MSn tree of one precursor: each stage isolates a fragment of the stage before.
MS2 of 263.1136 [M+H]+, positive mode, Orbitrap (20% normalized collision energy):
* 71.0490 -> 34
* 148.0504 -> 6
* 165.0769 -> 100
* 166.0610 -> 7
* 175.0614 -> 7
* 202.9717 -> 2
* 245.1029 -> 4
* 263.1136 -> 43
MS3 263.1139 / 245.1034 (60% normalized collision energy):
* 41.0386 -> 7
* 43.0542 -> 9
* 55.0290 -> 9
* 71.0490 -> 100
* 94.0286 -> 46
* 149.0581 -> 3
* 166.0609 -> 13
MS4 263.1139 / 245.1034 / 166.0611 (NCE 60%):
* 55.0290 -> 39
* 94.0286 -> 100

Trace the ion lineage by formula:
C12H15N4O3+, minus H2O gives C12H13N4O2+, minus C5H5N gives C7H8N3O2+
{"formula": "C12H14N4O3", "smiles": "O=C(NCc1nc(-c2ccco2)n[nH]1)C1CCCO1"}
